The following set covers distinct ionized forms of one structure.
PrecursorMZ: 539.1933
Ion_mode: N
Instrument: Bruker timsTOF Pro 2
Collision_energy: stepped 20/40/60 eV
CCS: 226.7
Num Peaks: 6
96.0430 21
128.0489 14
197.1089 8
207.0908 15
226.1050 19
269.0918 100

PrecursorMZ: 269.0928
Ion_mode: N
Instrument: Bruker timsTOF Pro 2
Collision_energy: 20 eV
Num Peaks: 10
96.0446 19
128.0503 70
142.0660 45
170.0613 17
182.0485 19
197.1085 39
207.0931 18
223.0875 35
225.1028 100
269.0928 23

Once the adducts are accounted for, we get 270.1003 from 539.1933 as [2M-H]-, 270.1001 from 269.0928 as [M-H]-.
FORMULA: C15H14N2O3
FRAGMENTS: from the [M-H]- precursor, 225.1028 C14H13N2O-, 223.0875 C14H11N2O-, 197.1085 C13H13N2-, 128.0503 C9H6N-, 96.0446 C5H6NO-
SMILES: C=CCN(CC(=O)O)C(=O)c1ccc2ncccc2c1
